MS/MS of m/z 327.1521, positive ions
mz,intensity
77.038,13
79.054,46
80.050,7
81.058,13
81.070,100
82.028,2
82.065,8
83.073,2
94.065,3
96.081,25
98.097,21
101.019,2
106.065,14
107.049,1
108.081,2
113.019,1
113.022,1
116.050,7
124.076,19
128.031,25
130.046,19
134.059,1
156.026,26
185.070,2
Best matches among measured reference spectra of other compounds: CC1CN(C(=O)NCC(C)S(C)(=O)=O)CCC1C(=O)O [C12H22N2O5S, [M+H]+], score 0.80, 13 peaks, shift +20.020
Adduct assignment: [M+H]+
Possible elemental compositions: C16H20F2N2O3 (+1.9 ppm), C9H23N6O5P (-5.9 ppm), C11H23FN4O4S (+7.4 ppm), C13H24F2N2O3S (-8.4 ppm); 42 CHNOPSFCl formulas within 10 ppm
Write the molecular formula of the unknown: C16H20F2N2O3
Identify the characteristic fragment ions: 77.038 = phenyl
In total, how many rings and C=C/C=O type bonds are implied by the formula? 7
Detected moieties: amide; benzene ring; aryl fluoride
What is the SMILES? CCOC1CC(NC(=O)C(=O)Nc2cc(F)cc(F)c2)C1(C)C
Instrument: Bruker timsTOF Pro 2
CE: 40 eV
Collision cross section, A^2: 179.6
